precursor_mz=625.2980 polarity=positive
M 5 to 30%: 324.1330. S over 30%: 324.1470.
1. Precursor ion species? [2M+Na]+
2. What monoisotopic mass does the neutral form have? 301.1539
3. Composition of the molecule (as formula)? C15H19N5O2
4. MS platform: Bruker timsTOF Pro 2
5. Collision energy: 20/40/60 eV combined
6. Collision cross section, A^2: 270.2
